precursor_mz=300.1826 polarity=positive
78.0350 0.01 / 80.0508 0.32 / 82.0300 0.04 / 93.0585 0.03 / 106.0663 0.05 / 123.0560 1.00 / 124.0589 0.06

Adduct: [M+H]+
Formula: C16H21N5O
Smiles: n1(C)cc(C(=O)N2CCN(Cc3ccncc3)CC2)c(C)n1
Instrument: Bruker timsTOF Pro 2
Collision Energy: 60 eV
Ccs: 185.0
